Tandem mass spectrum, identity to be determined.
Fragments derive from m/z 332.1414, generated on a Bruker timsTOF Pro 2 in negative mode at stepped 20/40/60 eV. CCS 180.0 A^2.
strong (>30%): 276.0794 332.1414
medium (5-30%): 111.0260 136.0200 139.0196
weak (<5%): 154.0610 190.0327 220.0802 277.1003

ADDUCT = [M-H]-
FORMULA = C17H20FN3O3
SMILES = COCn1ccc(C(=O)NC2CC(C)(C)Oc3ccc(F)cc32)n1
NAME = N-(6-fluoro-2,2-dimethyl-3,4-dihydro-2H-1-benzopyran-4-yl)-1-(methoxymethyl)-1H-pyrazole-3-carboxamide
